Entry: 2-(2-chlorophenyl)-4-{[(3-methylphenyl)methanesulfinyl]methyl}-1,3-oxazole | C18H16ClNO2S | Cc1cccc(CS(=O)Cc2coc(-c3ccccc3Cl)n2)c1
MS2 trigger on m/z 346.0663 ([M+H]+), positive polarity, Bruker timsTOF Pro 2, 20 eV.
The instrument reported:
105.071, 671
137.016, 138
137.043, 595
138.996, 117
163.058, 48
164.027, 189
192.022, 1000
193.030, 996
210.032, 26
240.997, 111
296.084, 25
346.068, 287
CCS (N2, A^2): 169.2
